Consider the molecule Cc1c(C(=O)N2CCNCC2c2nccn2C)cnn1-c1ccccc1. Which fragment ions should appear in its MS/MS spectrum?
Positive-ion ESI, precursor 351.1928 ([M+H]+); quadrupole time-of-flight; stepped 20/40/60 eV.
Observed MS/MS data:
185.071 100 C11H9N2O+
351.193 46 C19H23N6O+
269.140 11 C15H17N4O+
83.061 10 C4H7N2+
97.076 10 C5H9N2+
130.066 6
116.050 5
228.114 5 C13H14N3O+
118.066 3
145.050 3 C7H5N4+
157.076 3 C10H9N2+
77.039 2 C6H5+
142.055 2 C9H6N2+
